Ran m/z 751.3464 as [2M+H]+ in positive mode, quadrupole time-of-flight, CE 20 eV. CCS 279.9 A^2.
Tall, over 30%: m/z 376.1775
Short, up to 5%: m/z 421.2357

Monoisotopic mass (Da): 375.1695
What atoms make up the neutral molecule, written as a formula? C21H21N5O2
